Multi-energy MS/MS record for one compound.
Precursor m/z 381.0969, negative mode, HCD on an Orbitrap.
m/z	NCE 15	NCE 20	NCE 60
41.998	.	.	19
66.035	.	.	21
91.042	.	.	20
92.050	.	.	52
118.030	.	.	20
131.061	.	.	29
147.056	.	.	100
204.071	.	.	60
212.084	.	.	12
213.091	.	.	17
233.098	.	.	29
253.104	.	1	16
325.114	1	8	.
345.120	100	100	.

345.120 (C14H19F2N4O2S-) rules the low-energy spectrum, and 147.056 (C8H7N2O-) rules the high-energy one.
Question: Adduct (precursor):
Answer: [M+Cl]-
Question: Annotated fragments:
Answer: 345.120 C14H19F2N4O2S-; 147.056 C8H7N2O-; 131.061 C8H7N2-; 118.030 C7H4NO-; 92.050 C6H6N-; 66.035 C4H4N-; 41.998 CNO-
Question: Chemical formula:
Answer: C14H20F2N4O2S
Question: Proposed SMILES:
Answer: CN=S(=O)(c1ccc(NC(=O)N2CCC(F)(F)C2)cc1)N(C)C
